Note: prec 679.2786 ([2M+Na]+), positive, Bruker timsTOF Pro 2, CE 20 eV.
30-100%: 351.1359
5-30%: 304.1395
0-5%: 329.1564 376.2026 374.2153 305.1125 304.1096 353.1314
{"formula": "C15H24N2O4S"}
